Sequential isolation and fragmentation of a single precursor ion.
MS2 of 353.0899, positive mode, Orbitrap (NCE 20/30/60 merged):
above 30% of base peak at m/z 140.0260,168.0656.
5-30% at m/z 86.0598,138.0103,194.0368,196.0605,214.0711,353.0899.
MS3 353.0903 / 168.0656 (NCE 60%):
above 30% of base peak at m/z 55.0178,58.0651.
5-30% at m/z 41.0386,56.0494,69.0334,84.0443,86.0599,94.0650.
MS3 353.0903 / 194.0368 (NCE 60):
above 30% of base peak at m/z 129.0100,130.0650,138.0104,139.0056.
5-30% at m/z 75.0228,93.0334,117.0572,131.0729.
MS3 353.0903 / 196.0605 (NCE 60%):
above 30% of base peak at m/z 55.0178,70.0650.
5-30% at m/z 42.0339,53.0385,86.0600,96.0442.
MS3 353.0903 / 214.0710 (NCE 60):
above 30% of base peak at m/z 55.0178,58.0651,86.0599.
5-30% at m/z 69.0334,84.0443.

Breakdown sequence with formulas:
C16H18ClN2O5+, minus C8H8ClNO2 gives C8H10NO3+
C16H18ClN2O5+, minus C6H9NO4 gives C10H9ClNO+
C16H18ClN2O5+, minus C7H8ClNO gives C9H10NO4+
C16H18ClN2O5+, minus C7H6ClN gives C9H12NO5+
Question: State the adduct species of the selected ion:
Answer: [M+H]+
Question: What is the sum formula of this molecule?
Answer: C16H17ClN2O5
Question: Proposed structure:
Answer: c1ccc(N2CC(C(=O)NC3(C(=O)O)CCOC3)CC2=O)c(Cl)c1
